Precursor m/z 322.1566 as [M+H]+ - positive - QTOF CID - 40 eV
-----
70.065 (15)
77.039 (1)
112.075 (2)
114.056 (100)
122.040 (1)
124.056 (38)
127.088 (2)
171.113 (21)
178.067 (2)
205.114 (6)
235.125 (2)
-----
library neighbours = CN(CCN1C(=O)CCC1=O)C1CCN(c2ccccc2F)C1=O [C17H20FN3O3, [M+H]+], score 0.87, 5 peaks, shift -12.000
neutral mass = 321.1489
formula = C16H20FN3O3
fragments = 171.113 C8H15N2O2+, 124.056 C7H7FN+, 114.056 C5H8NO2+
groups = lactam; tertiary amine; carbamate; benzene ring; aryl fluoride
smiles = c1ccc(N2CCC(N(C)CCN3CCOC3=O)C2=O)c(F)c1
